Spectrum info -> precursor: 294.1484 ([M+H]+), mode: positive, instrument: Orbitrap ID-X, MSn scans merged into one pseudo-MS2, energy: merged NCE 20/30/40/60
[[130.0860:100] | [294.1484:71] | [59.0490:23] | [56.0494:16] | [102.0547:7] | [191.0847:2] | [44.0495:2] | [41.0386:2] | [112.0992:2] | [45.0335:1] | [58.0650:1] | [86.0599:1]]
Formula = C11H23N3O4S
Fragments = 130.0860 C6H12NO2+; 102.0547 C4H8NO2+; 59.0490 C3H7O+; 56.0494 C3H6N+
Groups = amide, tertiary amine, sulfonamide, piperazine
Smiles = CCOCC(=O)NCCN1CCN(S(C)(=O)=O)CC1
